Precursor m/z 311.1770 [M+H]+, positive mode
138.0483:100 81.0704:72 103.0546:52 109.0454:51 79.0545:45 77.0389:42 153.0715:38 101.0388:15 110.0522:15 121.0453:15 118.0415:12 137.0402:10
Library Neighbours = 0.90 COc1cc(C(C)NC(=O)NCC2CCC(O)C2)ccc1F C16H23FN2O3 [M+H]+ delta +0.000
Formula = C16H23FN2O3
Diagnostic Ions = 109.0454 = fluorobenzyl, 77.0389 = phenyl
Groups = alcohol, methoxy, urea, benzene ring, aryl fluoride
Smiles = COc1cc(CCNC(=O)NCC2CCC(O)C2)ccc1F
Instrument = Bruker timsTOF Pro 2
Collision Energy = 60 eV
Ccs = 166.4
